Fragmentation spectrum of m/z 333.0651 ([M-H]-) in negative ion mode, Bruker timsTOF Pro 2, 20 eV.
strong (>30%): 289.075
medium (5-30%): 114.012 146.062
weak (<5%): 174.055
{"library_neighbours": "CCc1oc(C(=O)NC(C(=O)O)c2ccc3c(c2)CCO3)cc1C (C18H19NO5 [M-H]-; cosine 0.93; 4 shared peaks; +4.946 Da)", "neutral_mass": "334.0720", "candidate_formulas": "C16H15ClN2O4 (+1.0 ppm), C14H11F5N2O2 (-5.1 ppm), C14H14ClF3N2O2 (+8.3 ppm); 97 CHNOPSFCl formulas within 10 ppm", "formula": "C16H15ClN2O4", "fragments": "289.075 C15H14ClN2O2-, 146.062 C9H8NO-, 114.012 C5H5ClN-", "neutral_losses": "CO2 (carbon dioxide) to 289.075", "smiles": "O=C(O)C(NC(=O)c1cc(Cl)cn1C)c1ccc2c(c1)CCO2"}
